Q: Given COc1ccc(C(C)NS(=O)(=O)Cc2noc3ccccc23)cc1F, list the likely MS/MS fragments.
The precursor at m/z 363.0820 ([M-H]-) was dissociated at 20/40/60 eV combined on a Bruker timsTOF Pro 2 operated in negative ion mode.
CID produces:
strong (>30%): 299.120 363.081
medium (5-30%): 106.042 117.035 118.030 125.041 241.067 271.114 315.114
weak (<5%): 110.017 118.042 119.050 120.045 132.046 136.020 138.049 148.040 232.045 256.090 272.111
